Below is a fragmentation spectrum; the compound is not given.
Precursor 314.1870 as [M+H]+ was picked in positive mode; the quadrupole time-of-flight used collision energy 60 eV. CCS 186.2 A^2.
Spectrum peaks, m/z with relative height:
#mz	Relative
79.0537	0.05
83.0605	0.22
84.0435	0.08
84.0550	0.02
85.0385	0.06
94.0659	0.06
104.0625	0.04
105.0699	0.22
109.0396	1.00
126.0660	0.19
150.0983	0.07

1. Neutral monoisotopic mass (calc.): 313.1790
2. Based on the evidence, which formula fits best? C18H23N3O2
3. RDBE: 9
4. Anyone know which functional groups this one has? amide, benzene ring, pyrazole
5. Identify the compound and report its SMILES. c12cc(C)ccc1OCC2NC(=O)c1cnn(CC(C)C)c1C
